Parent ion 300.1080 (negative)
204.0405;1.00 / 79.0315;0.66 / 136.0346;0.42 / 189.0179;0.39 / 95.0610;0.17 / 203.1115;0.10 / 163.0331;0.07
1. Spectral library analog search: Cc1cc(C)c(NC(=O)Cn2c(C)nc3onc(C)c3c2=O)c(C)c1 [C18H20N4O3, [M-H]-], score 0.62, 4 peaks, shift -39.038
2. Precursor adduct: [M-H]-
3. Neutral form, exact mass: 301.1150
4. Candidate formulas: C12H14F3N5O (+0.8 ppm), C9H21ClFN5OS (+4.4 ppm), C14H23NO2S2 (-5.8 ppm); 34 CHNOPSFCl formulas within 10 ppm
5. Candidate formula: C12H14F3N5O
6. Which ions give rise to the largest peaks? 204.0405 C7H5F3N3O-; 95.0610 C5H7N2-
7. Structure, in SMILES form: Cc1cc(C(=O)Nc2c(C)c(C(F)(F)F)nn2C)n(C)n1
8. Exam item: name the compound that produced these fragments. N-[1,4-dimethyl-3-(trifluoromethyl)-1H-pyrazol-5-yl]-1,3-dimethyl-1H-pyrazole-5-carboxamide
9. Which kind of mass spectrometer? Bruker timsTOF Pro 2
10. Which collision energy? 60 eV
11. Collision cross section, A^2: 167.6
